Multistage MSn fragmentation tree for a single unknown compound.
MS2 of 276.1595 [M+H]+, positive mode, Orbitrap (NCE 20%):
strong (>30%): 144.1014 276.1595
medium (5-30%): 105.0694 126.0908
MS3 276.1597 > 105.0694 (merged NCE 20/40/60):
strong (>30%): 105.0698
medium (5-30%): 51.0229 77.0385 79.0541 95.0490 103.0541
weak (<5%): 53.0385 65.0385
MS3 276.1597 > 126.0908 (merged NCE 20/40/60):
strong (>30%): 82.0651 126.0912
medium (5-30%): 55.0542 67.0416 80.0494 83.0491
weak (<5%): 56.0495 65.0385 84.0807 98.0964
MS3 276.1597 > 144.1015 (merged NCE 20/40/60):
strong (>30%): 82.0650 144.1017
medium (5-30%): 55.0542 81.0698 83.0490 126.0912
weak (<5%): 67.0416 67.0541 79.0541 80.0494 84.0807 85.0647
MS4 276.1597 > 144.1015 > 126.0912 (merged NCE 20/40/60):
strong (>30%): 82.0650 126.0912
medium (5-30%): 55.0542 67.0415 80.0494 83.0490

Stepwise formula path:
C16H22NO3+ -(C8H13NO3)-> C8H9+
C16H22NO3+ -(C9H10O2)-> C7H12NO+
C16H22NO3+ -(C9H8O)-> C7H14NO2+ -(H2O)-> C7H12NO+
Proposed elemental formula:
C16H21NO3
Write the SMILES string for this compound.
Cc1ccccc1CC(=O)N1CCC(CC(=O)O)CC1
